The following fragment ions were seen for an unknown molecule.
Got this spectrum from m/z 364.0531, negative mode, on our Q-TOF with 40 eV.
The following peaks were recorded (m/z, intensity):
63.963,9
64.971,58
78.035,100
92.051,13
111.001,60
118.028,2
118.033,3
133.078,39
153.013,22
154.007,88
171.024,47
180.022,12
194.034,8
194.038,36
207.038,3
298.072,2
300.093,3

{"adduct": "[M-H]-", "formula": "C16H16ClN3O3S", "smiles": "O=C(c1cccc(Cl)c1)N1CC(S(=O)(=O)NCc2cccnc2)C1"}
